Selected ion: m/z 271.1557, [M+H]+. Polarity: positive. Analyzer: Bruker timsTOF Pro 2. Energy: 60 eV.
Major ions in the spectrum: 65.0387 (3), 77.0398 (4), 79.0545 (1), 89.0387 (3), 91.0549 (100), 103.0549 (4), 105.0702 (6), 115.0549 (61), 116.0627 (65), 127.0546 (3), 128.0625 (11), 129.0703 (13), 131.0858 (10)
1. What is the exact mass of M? 270.1481
2. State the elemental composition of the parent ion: C15H19N4O+
3. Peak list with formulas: 129.0703 C10H9+, 128.0625 C10H8+, 116.0627 C9H8+, 115.0549 C9H7+, 91.0549 C7H7+
4. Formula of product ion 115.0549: C9H7+
5. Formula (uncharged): C15H18N4O
6. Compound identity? N-methyl-1-(3-methylphenyl)-N-[(4H-1,2,4-triazol-3-yl)methyl]cyclopropane-1-carboxamide
7. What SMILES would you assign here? CN(Cc1nnc[nH]1)C(=O)C1(c2cccc(C)c2)CC1
